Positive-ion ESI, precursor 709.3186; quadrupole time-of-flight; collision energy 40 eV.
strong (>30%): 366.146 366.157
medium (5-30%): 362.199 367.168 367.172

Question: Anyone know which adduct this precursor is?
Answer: [2M+Na]+
Question: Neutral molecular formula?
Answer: C17H21N5O3
Question: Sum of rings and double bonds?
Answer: 10
